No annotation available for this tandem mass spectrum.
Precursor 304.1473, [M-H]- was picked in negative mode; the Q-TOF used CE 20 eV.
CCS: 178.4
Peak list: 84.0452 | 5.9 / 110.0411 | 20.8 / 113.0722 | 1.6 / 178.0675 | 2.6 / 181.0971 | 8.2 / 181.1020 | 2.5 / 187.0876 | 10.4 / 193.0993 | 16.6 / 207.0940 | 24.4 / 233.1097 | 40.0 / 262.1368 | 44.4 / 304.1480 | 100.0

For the [M-H]- case the neutral comes to 304.1473 + 1.0073 = 305.1546 Da.
formula_candidates=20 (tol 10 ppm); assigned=C16H20FN3O2; error=+2.0 ppm; rdbe=8
My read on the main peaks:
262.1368 C14H17FN3O-, loss of ketene (C2H2O)
233.1097 C13H14FN2O-, loss of C3H5NO
207.0940 C11H12FN2O-, loss of C5H7NO
193.0993 C10H13N2O2-, loss of C6H6FN
110.0411 C6H5FN-, loss of C10H14N2O2
The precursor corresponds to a C16H20FN3O2 species with structure CC(=O)N1CC(NC(=O)C2CCN(c3ccccc3F)C2)C1.
